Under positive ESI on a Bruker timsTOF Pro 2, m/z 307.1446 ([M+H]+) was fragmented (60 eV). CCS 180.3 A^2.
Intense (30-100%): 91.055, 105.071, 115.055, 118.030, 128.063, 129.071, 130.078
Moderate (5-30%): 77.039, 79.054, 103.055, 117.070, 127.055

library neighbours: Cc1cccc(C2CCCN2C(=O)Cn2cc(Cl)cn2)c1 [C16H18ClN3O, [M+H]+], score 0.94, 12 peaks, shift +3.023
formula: C19H18N2O2
diagnostic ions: 91.055 = benzyl/tropylium; 77.039 = phenyl
smiles: Cc1ccccc1C1CC(NC(=O)c2nccc3occc23)C1
name: N-[(1r,3r)-3-(2-methylphenyl)cyclobutyl]furo[3,2-c]pyridine-4-carboxamide
